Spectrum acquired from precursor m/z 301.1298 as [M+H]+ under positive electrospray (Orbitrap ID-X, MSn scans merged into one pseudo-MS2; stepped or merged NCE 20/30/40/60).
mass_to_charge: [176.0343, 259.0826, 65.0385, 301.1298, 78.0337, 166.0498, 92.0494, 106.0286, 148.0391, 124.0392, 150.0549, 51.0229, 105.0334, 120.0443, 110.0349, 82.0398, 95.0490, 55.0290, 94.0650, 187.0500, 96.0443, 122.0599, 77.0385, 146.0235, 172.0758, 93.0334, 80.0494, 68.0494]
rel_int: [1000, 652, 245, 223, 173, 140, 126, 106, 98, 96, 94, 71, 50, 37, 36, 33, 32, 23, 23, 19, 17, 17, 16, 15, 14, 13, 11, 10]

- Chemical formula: C15H16N4O3
- Which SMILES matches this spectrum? c12cc(C(=O)Nc3cnn(C(C)C)c3)ccc1OCC(=O)N2
